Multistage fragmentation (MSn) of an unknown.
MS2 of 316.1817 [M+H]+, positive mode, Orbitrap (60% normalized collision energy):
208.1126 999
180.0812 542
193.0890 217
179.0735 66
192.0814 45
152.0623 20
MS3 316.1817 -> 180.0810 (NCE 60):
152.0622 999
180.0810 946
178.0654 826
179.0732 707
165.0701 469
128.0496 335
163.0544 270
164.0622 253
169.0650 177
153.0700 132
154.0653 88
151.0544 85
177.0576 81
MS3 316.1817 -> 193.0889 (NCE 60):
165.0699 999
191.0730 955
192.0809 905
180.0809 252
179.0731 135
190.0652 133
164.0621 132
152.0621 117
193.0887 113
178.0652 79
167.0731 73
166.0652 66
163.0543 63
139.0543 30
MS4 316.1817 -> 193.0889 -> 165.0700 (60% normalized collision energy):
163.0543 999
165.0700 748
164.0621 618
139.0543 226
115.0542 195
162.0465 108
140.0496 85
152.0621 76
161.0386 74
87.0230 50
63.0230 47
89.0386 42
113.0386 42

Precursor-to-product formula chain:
C21H22N3+ -(C8H12N2)-> C13H10N+
C21H22N3+ -(C7H11N2)-> C14H11N+ -(CH2N)-> C13H9+
Formula: C21H21N3
Class: Carbazoles
Smiles: CCn1c2ccccc2c2cc(CNCc3ccccn3)ccc21
Name: cmp-5
